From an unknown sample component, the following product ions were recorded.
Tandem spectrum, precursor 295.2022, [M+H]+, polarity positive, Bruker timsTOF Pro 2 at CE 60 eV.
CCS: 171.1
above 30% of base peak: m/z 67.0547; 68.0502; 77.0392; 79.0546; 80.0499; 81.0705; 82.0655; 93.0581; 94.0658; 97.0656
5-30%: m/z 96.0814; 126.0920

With [M+H]+ as the ion type, we get M = 295.2022 - 1.0073 = 294.1949.
Of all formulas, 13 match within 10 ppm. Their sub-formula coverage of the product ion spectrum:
C9H26N8OS -0.4 ppm, 61%
C16H26N2O3 +2.0 ppm, 100%
C10H27N6O2P +5.5 ppm, 66%
C14H23FN6 -6.5 ppm, 86%
C9H23FN8O2 +7.2 ppm, 66%
With C16H26N2O3, the peak at m/z 97.0656 becomes C6H9O+; with C14H23FN6 it stays unassigned.
In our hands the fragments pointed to C16H26N2O3: +2.0 ppm, RDBE 5.
Formulas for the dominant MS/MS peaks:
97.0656 C6H9O+, loss of C10H18N2O2
94.0658 C6H8N+, loss of C10H19NO3
82.0655 C5H8N+, loss of C11H19NO3
81.0705 C6H9+, loss of C10H18N2O3
79.0546 C6H7+, loss of C10H20N2O3
77.0392 C6H5+, loss of C10H22N2O3
68.0502 C4H6N+, loss of C12H21NO3
Fragment-to-structure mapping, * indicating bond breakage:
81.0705 *CC1(*)CCCC1
79.0546 *CC1(*)CCCC1
Record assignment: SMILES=O=C(N1CCOC2(CCCC2)C1)C12CNCC1CCOC2; formula=C16H26N2O3
